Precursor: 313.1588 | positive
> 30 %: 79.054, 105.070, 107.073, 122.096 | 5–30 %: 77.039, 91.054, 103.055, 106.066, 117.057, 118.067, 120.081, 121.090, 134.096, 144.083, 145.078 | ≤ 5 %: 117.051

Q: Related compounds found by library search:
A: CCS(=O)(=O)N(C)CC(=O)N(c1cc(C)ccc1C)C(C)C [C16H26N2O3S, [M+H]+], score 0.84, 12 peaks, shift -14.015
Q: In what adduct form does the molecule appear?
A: [M+H]+
Q: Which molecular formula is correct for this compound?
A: C15H24N2O3S
Q: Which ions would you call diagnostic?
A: 77.039 = phenyl
Q: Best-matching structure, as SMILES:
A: CCCCS(=O)(=O)N(C)CC(=O)Nc1c(C)cccc1C
Q: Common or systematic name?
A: N-(2,6-dimethylphenyl)-2-(N-methylbutane-1-sulfonamido)acetamide
Q: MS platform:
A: Bruker timsTOF Pro 2
Q: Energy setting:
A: 60 eV
Q: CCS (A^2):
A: 173.1
